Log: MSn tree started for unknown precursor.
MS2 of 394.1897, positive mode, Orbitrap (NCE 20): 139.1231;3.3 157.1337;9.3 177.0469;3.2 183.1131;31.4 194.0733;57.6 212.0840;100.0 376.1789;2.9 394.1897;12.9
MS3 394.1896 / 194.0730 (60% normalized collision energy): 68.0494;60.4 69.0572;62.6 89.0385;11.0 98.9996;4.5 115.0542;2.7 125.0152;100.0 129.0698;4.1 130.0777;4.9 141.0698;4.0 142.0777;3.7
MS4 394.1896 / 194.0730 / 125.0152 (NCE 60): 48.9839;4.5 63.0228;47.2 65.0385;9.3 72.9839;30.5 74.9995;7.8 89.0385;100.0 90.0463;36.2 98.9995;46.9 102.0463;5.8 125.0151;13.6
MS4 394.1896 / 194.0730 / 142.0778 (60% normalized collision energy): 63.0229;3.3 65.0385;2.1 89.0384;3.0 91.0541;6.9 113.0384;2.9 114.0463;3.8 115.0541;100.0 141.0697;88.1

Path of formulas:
C20H29ClN3O3+, minus C9H16N2O3 gives C11H13ClN+, minus C4H7N gives C7H6Cl+
C20H29ClN3O3+, minus C9H16N2O3 gives C11H13ClN+, minus ClH3N gives C11H10+
Question: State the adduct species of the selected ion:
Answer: [M+H]+
Question: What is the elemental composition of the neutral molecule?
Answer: C20H28ClN3O3
Question: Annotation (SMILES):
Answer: CC(=O)N1CCC(CNC(=O)N2CCC(O)(Cc3cccc(Cl)c3)C2)CC1
